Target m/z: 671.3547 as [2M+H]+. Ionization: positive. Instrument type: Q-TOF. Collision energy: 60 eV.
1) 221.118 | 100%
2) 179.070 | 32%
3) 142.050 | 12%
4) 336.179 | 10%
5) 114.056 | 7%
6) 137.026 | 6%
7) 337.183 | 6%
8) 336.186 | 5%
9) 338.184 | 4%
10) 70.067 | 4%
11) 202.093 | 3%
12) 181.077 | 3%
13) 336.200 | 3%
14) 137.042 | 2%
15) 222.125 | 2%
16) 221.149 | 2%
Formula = C18H25NO5
Precursor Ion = C36H51N2O10+
Diagnostic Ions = 70.067 = pyrrolinium (proline/pyrrolidine immonium)
Smiles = CCCOc1ccc(C(=O)N2CCC(C(=O)O)C2)cc1OCCC
